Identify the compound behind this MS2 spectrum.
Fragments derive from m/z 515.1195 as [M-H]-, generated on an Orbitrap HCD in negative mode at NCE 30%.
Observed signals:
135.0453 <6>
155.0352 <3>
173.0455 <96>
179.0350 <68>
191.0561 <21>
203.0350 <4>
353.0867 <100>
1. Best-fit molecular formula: C25H24O12
2. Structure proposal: c1cc(C=CC(=O)OC2CC(O)(C(=O)O)CC(O)C2OC(=O)C=Cc2ccc(O)c(O)c2)cc(O)c1O
